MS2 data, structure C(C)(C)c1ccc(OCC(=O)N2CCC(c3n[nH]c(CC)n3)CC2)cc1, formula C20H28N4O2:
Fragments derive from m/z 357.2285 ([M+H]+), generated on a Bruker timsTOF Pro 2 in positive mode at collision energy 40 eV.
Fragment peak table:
82.0656;50 = C5H8N+ | 91.0549;60 = C7H7+ | 96.0813;91 = C6H10N+ | 98.0718;72 = C4H8N3+ | 107.0496;76 = C7H7O+ | 119.0860;67 = C9H11+ | 124.0874;999 = C6H10N3+ | 138.1030;73 = C7H12N3+ | 149.0964;161 = C10H13O+ | 150.1030;291 = C8H12N3+ | 152.1088;72 | 164.1186;89 = C9H14N3+ | 165.1145;66 = C8H13N4+ | 179.1294;999 = C9H15N4+ | 181.1453;387 = C9H17N4+ | 193.1451;268 = C10H17N4+ | 221.1402;132 = C11H17N4O+
Ion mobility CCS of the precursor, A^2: 188.1
